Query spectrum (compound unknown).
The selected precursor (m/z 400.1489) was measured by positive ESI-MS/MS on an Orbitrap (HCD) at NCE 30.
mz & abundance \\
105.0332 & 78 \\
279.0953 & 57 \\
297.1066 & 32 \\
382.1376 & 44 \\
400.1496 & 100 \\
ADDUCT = [M+H]+
FORMULA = C24H21N3OS
SMILES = CCc1nc(-c2cccc(C)c2)c(-c2ccnc(NC(=O)c3ccccc3)c2)s1
